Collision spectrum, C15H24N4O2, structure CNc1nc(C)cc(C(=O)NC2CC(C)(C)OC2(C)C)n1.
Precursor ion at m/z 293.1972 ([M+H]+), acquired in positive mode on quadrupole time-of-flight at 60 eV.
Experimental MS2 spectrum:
m/e,Height,label
95.0608,100,C5H7N2+
81.0451,64,
122.0721,51,C6H8N3+
123.0794,12,C8H11O+
97.0765,7,
80.0501,7,C5H6N+
78.0341,6,C5H4N+
105.0455,4,C6H5N2+
CCS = 181.5
